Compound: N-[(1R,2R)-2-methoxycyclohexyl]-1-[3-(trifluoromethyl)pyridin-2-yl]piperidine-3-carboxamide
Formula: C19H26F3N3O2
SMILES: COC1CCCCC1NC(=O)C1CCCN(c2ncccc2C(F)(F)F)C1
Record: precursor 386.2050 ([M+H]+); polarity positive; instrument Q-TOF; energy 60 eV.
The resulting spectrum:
229.0949 ... 100
144.0259 ... 96
128.0311 ... 96
201.0638 ... 92
175.0482 ... 85
181.0575 ... 55
189.0682 ... 50
155.0420 ... 36
237.0840 ... 34
81.0701 ... 25
164.0325 ... 24
187.0479 ... 21
146.0218 ... 19
239.0798 ... 18
67.0546 ... 17
94.0652 ... 14
169.0766 ... 12
167.0421 ... 11
79.0548 ... 10
209.0881 ... 10
CCS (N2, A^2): 188.0
